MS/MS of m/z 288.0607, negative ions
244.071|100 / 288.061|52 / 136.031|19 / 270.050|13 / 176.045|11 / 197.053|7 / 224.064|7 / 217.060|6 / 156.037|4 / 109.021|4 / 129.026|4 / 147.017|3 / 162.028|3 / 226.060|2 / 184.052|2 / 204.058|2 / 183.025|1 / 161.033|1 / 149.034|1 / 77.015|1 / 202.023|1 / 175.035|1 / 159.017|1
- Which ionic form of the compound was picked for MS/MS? [M-H]-
- Which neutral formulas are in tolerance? C11H10F3N3O3 (+1.9 ppm), C6H14ClF2N7S (-2.8 ppm), C10H21Cl2NO2S (+3.4 ppm); 42 CHNOPSFCl formulas within 10 ppm
- Determine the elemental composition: C11H10F3N3O3
- Annotate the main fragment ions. 270.050 C11H7F3N3O2-; 244.071 C10H9F3N3O-; 224.064 C10H8F2N3O-; 217.060 C9H8F3N2O-; 197.053 C9H7F2N2O-; 176.045 C6H5F3N3-; 156.037 C6H4F2N3-; 136.031 C6H3FN3-
- Rings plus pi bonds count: 7
- Structural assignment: O=C(O)C1CC1C(=O)NCc1nccc(C(F)(F)F)n1
- Name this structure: 2-({[4-(trifluoromethyl)pyrimidin-2-yl]methyl}carbamoyl)cyclopropane-1-carboxylic acid
- Which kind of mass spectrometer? Bruker timsTOF Pro 2
- CE: stepped 20/40/60 eV
- Collision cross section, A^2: 162.9
